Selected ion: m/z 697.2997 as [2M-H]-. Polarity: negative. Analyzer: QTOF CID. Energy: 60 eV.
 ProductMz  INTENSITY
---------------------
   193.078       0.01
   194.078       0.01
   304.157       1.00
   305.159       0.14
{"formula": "C19H19N5O2", "fragments": "304.157 C18H18N5-", "smiles": "CCN1CC(=Cc2cnnn2C)c2nc3ccccc3c(C(=O)O)c2C1"}
